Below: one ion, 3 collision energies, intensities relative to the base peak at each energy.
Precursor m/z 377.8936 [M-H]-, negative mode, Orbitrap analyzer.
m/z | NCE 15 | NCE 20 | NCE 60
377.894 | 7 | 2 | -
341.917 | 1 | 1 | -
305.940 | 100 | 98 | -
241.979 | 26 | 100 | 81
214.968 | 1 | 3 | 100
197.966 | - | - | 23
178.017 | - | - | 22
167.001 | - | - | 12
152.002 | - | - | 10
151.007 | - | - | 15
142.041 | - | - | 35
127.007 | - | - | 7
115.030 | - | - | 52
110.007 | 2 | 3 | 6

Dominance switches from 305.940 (C8H5ClN3O4S2-) to 214.968 (C7H4ClN2O2S-) across the collision energy range.
Q: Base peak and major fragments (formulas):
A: 305.940 C8H5ClN3O4S2-, 241.979 C8H5ClN3O2S-, 214.968 C7H4ClN2O2S-
Q: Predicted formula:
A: C8H8Cl3N3O4S2
Q: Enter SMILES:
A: c1(S(N)(=O)=O)cc2c(cc1Cl)NC(C(Cl)Cl)NS2(=O)=O
